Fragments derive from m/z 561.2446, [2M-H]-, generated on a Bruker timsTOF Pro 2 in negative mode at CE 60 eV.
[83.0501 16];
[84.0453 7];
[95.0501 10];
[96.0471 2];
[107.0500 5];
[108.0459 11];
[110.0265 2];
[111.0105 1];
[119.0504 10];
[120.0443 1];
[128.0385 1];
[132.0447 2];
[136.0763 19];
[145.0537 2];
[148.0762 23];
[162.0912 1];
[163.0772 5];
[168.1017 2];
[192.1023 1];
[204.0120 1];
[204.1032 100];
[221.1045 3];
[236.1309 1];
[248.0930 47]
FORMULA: C14H19NO5
SMILES: c1cc(CC)oc1C(COC)NC(=O)C1CC1C(=O)O
